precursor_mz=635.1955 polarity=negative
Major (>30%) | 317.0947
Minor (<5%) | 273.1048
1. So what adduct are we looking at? [2M-H]-
2. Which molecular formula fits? C16H15FN2O4
3. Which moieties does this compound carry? carboxylic acid; amide; benzene ring; pyridine; morpholine; aryl fluoride
4. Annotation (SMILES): O=C(O)CC1COCCN1C(=O)c1cc(F)cc2cccnc12
5. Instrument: Bruker timsTOF Pro 2
6. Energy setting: 20 eV
7. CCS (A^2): 231.4
